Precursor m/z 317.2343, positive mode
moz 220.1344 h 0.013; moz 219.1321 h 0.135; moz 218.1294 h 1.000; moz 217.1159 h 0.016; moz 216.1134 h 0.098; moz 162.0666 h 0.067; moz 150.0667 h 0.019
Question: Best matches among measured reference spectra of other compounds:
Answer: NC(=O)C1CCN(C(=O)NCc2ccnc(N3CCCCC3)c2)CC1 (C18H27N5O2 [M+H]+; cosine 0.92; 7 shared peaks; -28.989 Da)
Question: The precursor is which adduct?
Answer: [M+H]+
Question: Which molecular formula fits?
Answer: C18H28N4O
Question: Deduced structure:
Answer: CN(CC1CCC1)C(=O)NCc1ccnc(N2CCCCC2)c1
Question: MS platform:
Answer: Bruker timsTOF Pro 2
Question: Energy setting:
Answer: 40 eV
Question: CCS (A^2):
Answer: 184.4
